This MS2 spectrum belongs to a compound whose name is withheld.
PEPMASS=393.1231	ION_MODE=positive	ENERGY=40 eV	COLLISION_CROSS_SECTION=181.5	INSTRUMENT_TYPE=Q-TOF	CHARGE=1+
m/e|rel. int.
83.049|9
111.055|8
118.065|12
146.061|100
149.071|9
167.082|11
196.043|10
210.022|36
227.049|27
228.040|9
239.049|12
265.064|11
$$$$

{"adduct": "[M+H]+", "formula": "C17H20N4O5S", "smiles": "Cc1noc(C2CCC(CNS(=O)(=O)c3ccc4c(c3)C(=O)NCC4)O2)n1"}
